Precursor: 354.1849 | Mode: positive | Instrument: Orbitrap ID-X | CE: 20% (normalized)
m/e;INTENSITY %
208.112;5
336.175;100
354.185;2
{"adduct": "[M+H]+", "formula": "C25H23NO", "rdbe": "15", "name": "(R)-DI-2-NAPHTHYLPROLINOL", "smiles": "OC(c1ccc2ccccc2c1)(c1ccc2ccccc2c1)C1CCCN1"}
